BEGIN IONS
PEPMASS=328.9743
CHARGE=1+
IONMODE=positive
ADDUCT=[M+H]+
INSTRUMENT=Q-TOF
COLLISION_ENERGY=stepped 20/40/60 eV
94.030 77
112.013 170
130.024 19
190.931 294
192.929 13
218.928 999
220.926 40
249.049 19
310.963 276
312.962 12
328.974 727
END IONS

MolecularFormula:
C12H7BrF2N2O2
Structure, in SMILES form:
O=C(Nc1ncccc1O)c1cc(F)c(F)cc1Br
